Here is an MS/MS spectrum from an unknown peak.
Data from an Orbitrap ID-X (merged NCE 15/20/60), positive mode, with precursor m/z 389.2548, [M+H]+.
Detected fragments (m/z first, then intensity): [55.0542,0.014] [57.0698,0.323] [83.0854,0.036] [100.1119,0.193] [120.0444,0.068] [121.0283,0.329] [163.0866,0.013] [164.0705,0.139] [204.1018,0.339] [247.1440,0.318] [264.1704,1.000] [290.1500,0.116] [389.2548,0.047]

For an [M+H]+ ion, the uncharged species has mass 389.2548 - 1.0073 = 388.2475 Da.
Neutral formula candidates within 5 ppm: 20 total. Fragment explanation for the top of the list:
C21H32N4O3 +0.2 ppm, 100%
C14H32N10OS -1.6 ppm, 89%
C16H33ClN8O +2.4 ppm, 97%
Since C21H32N4O3 explains more fragment intensity than any rival, it was chosen (+0.2 ppm, RDBE 8).
Formulas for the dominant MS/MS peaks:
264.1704 C14H22N3O2+, loss of C7H11NO
247.1440 C14H19N2O2+, loss of C7H14N2O
204.1018 C12H14NO2+, loss of C9H19N3O
100.1119 C6H14N+, loss of C15H19N3O3
57.0698 C4H9+, loss of C17H24N4O3; butyl cation
Bond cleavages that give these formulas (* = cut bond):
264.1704 *NCCNC(=O)c1ccc(NC(=O)C(C)(C)C)cc1
247.1440 *CCNC(=O)c1ccc(NC(=O)C(C)(C)C)cc1
204.1018 *C(=O)c1ccc(NC(=O)C(C)(C)C)cc1
100.1119 *NC1CCCCC1
The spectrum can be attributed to N-(2-(3-cyclohexylureido)ethyl)-4-pivalamidobenzamide, C21H32N4O3, CC(C)(C)C(=O)Nc1ccc(C(=O)NCCNC(=O)NC2CCCCC2)cc1.
